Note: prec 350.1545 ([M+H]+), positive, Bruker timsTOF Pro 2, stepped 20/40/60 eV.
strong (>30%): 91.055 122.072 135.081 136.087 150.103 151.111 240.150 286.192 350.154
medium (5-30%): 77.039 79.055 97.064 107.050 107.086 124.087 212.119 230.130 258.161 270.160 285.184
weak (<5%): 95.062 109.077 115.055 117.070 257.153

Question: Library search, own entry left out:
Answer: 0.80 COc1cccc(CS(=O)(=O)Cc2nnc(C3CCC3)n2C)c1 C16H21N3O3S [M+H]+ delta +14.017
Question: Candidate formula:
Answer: C17H23N3O3S
Question: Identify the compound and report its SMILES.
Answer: CCOc1ccccc1CS(=O)(=O)Cc1nnc(C2CCC2)n1C
Question: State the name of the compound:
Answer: 3-cyclobutyl-5-{[(2-ethoxyphenyl)methanesulfonyl]methyl}-4-methyl-4H-1,2,4-triazole
